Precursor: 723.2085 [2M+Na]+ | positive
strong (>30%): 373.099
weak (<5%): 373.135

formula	C15H13F3N6O
instrument	Bruker timsTOF Pro 2
collision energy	40 eV
ccs	232.6
